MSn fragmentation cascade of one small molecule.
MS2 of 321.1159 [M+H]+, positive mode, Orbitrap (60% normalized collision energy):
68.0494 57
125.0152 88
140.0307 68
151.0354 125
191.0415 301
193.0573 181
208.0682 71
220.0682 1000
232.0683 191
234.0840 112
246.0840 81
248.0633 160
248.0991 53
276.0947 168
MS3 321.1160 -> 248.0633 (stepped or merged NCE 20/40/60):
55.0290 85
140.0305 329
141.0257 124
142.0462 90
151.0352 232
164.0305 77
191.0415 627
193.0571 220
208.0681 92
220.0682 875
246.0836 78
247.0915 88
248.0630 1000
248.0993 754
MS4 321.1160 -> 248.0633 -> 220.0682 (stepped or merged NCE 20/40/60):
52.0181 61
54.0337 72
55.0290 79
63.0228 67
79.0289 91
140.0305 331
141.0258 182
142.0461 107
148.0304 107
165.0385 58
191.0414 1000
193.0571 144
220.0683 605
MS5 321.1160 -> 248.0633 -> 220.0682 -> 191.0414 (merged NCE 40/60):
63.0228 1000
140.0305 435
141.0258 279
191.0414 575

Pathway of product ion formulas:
C15H15F2N4O2+ -(C3H7NO)-> C12H8F2N3O+ -(CO)-> C11H8F2N3+ -(CH3N)-> C10H5F2N2+
Question: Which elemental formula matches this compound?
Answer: C15H14F2N4O2
Question: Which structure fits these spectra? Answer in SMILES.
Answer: NC(=O)C1CN(c2ccc(-c3c(F)cccc3F)nn2)CCO1
